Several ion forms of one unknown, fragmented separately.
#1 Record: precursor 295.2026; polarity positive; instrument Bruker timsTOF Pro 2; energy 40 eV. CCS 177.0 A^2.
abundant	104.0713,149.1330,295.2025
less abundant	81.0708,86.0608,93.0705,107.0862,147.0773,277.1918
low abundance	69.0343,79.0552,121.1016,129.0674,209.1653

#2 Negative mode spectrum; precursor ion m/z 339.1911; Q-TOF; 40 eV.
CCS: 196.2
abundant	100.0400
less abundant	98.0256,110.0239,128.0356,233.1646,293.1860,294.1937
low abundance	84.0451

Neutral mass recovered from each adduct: 294.1953 from 295.2026 as [M+H]+, 294.1929 from 339.1911 as [M+HCOO]-.
FORMULA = C16H26N2O3
FRAGMENTS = from the [M+HCOO]- precursor, 294.1937 C16H26N2O3-, 293.1860 C16H25N2O3-, 233.1646 C14H21N2O-, 100.0400 C4H6NO2-, 98.0256 C4H4NO2-
SMILES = O=C(NCC1C2CC3CC(C2)CC1C3)NC1COCC1O
NAME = rac-1-[(adamantan-2-yl)methyl]-3-[(3R,4S)-4-hydroxyoxolan-3-yl]urea
